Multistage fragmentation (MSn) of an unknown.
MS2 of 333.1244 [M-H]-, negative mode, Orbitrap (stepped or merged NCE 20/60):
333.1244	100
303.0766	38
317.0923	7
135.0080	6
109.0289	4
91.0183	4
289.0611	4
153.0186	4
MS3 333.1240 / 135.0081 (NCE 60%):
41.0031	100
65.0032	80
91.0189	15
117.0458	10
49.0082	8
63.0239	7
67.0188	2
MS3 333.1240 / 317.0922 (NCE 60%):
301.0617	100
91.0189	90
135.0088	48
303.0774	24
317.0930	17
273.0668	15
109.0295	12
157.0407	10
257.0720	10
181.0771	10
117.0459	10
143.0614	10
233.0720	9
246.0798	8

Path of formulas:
C20H17N2O3-, minus CH4 gives C19H13N2O3-
FORMULA	C20H18N2O3
SMILES	CC(C)c1oc2cc(O)ccc2c(=O)c1-c1nc2ccccc2n1C
